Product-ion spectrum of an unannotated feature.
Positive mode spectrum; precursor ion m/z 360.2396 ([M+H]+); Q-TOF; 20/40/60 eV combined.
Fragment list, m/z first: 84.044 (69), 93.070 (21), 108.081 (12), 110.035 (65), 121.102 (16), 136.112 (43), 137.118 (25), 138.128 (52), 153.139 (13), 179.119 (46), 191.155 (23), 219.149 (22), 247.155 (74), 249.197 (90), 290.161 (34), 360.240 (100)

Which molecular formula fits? C19H29N5O2. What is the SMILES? O=C(c1n[nH]nc1C)N1CCCC2C(NC(=O)CC3(C)CC3)C(C)(C)C21.
